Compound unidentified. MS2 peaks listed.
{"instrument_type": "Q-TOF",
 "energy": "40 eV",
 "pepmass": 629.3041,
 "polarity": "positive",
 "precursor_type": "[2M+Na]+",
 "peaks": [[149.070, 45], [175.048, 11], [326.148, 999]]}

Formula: C16H21N3O3
Smiles: c1(CC)cc(CNC(=O)NCc2ccccc2OCC)on1
